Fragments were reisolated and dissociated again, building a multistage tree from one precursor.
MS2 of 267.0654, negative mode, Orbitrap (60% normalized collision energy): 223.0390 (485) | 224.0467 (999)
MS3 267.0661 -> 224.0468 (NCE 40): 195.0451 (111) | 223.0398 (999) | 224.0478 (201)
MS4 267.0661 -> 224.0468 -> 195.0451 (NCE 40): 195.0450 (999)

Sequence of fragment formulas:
C16H11O4- -(C2H3O)-> C14H8O3- -(CHO)-> C13H7O2-
Q: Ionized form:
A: [M-H]-
Q: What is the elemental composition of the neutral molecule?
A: C16H12O4
Q: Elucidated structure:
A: O=C1c2ccccc2C(=O)c2cc(O)c(C)c(OC)c21
Q: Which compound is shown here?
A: Rubiadin 1-methyl ether
